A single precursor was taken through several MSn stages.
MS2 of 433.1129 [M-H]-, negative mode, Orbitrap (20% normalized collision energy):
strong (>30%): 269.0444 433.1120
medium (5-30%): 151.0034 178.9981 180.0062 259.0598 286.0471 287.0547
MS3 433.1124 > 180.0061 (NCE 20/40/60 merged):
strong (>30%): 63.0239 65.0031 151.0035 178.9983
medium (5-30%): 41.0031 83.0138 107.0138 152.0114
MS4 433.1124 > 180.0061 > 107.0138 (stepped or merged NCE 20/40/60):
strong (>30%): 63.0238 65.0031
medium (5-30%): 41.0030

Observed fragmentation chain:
C21H21O10- -(C13H17O5)-> C8H4O5- -(C2HO3)-> C6H3O2-
- From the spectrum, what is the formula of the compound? C21H22O10
- Chemical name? Engeletin
- SMILES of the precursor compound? CC1OC(OC2C(=O)c3c(O)cc(O)cc3OC2c2ccc(O)cc2)C(O)C(O)C1O
- Taxa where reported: Vitis vinifera, Smilax glabra, Smilax china, Engelhardia roxburghiana and 1 more
